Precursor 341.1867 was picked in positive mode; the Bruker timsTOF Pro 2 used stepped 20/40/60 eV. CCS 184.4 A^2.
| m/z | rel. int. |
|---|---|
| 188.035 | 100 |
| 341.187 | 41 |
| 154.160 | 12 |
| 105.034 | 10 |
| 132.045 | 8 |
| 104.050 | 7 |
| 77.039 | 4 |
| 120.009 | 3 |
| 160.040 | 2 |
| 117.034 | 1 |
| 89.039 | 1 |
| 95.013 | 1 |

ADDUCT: [M+H]+
NEUTRAL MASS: 340.1787
PRECURSOR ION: C20H25N2O3+
FORMULA: C20H24N2O3
RDBE: 10
GROUPS: amide, pyridine, piperidine, furan
SMILES: c1(C(=O)N2CCC3(CCCCC3)CC2)ccc(-c2ccco2)[nH]c1=O
